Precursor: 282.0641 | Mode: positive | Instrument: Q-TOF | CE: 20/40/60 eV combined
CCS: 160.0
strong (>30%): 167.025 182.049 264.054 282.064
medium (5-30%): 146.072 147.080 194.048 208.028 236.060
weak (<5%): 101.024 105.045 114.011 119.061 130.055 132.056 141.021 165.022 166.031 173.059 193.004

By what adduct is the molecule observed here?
[M+H]+
exact_mass_neutral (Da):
281.0567
From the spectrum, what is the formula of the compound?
C12H12ClN3O3
Main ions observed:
264.054 C12H11ClN3O2+; 208.028 C9H7ClN3O+; 182.049 C8H9ClN3+
What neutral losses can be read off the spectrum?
H2O (water) to 264.054
Name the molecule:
3-[(5-chloro-1-methyl-1H-1,3-benzodiazol-2-yl)carbamoyl]propanoic acid
Translate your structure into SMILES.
Cn1c(NC(=O)CCC(=O)O)nc2cc(Cl)ccc21
